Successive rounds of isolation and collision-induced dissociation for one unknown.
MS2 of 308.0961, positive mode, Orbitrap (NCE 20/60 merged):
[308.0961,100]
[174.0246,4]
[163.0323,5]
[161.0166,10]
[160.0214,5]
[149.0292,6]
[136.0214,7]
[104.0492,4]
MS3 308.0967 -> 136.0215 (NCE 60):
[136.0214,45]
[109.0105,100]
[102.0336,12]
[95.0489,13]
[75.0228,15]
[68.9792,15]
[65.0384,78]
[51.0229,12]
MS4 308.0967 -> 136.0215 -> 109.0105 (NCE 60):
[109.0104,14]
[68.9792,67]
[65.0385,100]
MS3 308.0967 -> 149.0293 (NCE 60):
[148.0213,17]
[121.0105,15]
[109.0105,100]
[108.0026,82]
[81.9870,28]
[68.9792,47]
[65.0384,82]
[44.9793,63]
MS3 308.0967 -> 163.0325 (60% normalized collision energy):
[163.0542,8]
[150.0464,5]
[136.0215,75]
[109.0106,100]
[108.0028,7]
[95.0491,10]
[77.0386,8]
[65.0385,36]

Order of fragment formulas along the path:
C16H14N5S+ -(C9H8N4)-> C7H6NS+ -(CHN)-> C6H5S+
Adduct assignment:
[M+H]+
Composition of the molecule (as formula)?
C16H13N5S
Propose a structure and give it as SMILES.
c1cccc(Nc2n[nH]c(N)c2-c2nc3ccccc3s2)c1
